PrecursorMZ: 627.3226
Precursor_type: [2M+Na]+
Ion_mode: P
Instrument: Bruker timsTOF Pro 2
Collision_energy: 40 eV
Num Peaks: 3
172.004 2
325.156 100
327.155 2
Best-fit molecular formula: C14H26N2O3S. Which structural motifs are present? sulfone; urea; piperidine. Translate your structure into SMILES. CS(=O)(=O)CCNC(=O)N1CCC2(CCCCC2)CC1.
